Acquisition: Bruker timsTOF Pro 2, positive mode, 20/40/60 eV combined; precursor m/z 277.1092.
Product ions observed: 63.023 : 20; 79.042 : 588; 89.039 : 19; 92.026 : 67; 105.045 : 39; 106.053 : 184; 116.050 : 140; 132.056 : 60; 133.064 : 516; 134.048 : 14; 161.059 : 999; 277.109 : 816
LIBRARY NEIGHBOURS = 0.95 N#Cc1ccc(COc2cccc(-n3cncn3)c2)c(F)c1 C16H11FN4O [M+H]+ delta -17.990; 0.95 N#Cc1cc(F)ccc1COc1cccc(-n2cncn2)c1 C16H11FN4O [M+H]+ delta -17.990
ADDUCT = [M+H]+
FORMULA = C16H12N4O
FRAGMENTS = 161.059 C8H7N3O+, 132.056 C7H6N3+, 116.050 C8H6N+
SMILES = N#Cc1ccc(COc2cccc(-n3cncn3)c2)cc1
